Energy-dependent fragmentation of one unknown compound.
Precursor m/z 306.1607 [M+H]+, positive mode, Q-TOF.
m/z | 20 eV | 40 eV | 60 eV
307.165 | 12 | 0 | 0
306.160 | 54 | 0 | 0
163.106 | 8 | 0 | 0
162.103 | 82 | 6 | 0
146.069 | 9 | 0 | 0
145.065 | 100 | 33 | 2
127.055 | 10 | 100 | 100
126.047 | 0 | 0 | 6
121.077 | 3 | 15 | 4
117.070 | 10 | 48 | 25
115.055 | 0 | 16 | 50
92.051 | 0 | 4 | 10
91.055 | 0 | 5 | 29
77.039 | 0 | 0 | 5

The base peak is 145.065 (C10H9O+) when the collision energy is low and 127.055 (C10H7+) when it is high.
What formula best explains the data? C19H19N3O
Structure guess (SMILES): N#CCCN(Cc1ccccn1)C(=O)C1CC1c1ccccc1
